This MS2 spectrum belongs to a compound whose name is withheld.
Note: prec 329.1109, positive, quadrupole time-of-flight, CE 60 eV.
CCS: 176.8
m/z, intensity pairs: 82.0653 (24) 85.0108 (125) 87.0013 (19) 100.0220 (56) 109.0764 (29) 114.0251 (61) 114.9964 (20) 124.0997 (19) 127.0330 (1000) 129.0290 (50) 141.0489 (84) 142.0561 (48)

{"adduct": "[M+H]+", "formula": "C13H20N4O2S2", "rdbe": "6", "smiles": "CC(C)Cn1cnc(S(=O)(=O)Nc2nc(C(C)C)cs2)c1"}
